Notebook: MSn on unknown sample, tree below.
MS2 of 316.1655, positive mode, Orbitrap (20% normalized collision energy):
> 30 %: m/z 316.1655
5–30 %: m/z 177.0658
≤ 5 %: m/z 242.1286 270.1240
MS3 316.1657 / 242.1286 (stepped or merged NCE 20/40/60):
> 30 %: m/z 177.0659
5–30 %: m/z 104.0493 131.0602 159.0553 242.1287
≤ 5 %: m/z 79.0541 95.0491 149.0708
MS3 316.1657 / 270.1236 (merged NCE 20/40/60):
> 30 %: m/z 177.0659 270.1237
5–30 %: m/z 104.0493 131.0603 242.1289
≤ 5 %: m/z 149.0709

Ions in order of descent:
C17H22N3O3+, minus C3H6O2 gives C14H16N3O+
C17H22N3O3+, minus C2H6O gives C15H16N3O2+
Ionized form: [M+H]+
Elemental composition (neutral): C17H21N3O3
Candidate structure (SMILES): CCOC(=O)C1CCN(C(=O)c2cn3cc(C)ccc3n2)CC1
